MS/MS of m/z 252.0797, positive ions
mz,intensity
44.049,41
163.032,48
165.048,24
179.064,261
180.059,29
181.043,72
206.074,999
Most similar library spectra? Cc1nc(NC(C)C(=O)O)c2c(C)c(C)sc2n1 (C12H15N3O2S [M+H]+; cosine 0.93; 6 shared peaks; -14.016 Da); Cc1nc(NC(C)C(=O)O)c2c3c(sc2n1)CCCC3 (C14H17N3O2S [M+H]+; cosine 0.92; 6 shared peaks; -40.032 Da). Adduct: [M+H]+. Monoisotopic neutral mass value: 251.0728. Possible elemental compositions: C10H15ClFNO3 (-0.1 ppm), C9H15FNO4P (+0.6 ppm), C11H13N3O2S (-1.7 ppm), C6H14ClN7S (+1.7 ppm); 11 CHNOPSFCl formulas within 5 ppm. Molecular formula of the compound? C11H13N3O2S. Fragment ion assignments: 206.074 C10H12N3S+; 163.032 C8H7N2S+; 44.049 C2H6N+. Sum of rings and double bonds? 7. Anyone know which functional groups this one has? carboxylic acid; thiophene; pyrimidine. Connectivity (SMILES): Cc1sc2ncnc(NC(C)C(=O)O)c2c1C. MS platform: Orbitrap ID-X. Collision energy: NCE 45%.
